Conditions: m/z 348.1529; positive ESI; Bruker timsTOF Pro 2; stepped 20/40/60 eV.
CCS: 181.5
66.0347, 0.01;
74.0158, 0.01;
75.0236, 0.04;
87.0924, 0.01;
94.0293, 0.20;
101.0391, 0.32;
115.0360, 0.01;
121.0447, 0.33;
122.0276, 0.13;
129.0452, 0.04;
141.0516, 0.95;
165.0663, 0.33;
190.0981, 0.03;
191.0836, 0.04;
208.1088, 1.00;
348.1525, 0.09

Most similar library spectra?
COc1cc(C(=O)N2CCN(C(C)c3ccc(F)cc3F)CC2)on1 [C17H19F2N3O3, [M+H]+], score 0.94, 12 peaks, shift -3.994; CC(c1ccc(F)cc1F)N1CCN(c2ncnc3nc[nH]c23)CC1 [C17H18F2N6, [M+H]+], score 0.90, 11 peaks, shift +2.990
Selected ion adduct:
[M+H]+
Neutral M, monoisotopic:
347.1445
Which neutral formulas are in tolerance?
C15H20F3N3O3 (-0.2 ppm), C10H26N3O8P (-0.4 ppm), C18H19F2N3O2 (+3.1 ppm), C11H25NO11 (+8.2 ppm); 62 CHNOPSFCl formulas within 10 ppm
Formula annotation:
C18H19F2N3O2
Which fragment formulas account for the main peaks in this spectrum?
208.1088 C10H14N3O2+; 165.0663 C8H9N2O2+; 141.0516 C8H7F2+
Detected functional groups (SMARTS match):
amide; tertiary amine; benzene ring; pyridine; piperazine; aryl fluoride
Tentative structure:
CC(c1ccc(F)cc1F)N1CCN(C(=O)c2cccc(=O)[nH]2)CC1
